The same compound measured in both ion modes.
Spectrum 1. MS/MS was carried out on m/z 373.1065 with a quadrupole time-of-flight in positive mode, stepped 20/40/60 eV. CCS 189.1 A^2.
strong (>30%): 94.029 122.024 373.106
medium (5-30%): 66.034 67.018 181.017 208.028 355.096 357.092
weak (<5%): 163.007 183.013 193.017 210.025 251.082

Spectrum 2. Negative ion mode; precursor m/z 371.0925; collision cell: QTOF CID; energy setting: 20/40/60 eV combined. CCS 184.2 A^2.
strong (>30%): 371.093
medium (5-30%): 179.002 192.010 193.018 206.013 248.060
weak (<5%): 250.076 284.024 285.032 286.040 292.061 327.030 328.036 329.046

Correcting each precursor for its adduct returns 372.0992 from 373.1065 as [M+H]+; 372.0998 from 371.0925 as [M-H]-.
1. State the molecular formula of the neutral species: C18H17ClN4O3
2. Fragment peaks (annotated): from the [M+H]+ precursor, 355.096 C18H16ClN4O2+; 208.028 C9H7ClN3O+; 122.024 C6H4NO2+; 94.029 C5H4NO+; 66.034 C4H4N+
3. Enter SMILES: c1(CN(CCC)C(=O)c2cc[nH]c(=O)c2)nc2cc(Cl)ccc2c(=O)[nH]1
4. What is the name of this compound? N-[(7-chloro-4-oxo-3,4-dihydroquinazolin-2-yl)methyl]-2-oxo-N-propyl-1,2-dihydropyridine-4-carboxamide
